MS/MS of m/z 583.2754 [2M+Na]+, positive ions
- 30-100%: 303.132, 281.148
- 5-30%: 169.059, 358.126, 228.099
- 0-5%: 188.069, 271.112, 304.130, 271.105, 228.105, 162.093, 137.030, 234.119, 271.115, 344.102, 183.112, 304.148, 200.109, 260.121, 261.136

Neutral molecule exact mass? 280.1423. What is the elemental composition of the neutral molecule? C14H20N2O4. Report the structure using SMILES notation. Cn1c(COC(=O)C2(C)CCCC2)cc(=O)n(C)c1=O. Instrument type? Bruker timsTOF Pro 2. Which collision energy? 40 eV. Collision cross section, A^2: 242.7.
